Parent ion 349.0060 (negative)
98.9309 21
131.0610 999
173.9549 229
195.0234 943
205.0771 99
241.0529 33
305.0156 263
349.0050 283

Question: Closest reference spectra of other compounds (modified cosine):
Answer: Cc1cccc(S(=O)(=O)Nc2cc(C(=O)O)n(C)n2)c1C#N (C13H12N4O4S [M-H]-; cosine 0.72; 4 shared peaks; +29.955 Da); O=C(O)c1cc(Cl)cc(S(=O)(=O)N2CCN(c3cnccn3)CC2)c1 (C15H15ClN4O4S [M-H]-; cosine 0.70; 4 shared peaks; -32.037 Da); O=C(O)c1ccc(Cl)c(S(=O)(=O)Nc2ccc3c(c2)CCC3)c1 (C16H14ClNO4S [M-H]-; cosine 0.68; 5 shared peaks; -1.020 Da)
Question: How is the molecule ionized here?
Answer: [M-H]-
Question: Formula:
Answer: C15H11ClN2O4S
Question: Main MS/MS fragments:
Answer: 305.0156 C14H10ClN2O2S-; 195.0234 C8H7N2O2S-; 173.9549 C6H3ClO2S-; 131.0610 C8H7N2-
Question: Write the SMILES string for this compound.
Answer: N#Cc1cccc(N(C)S(=O)(=O)c2cc(C(=O)O)ccc2Cl)c1
Question: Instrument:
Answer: Bruker timsTOF Pro 2
Question: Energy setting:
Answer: 20 eV
Question: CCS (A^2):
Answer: 249.5
